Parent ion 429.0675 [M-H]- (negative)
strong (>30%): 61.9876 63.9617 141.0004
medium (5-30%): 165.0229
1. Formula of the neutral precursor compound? C21H19ClN2O4S
2. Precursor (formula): C21H18ClN2O4S-
3. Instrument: Orbitrap ID-X
4. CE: NCE 60
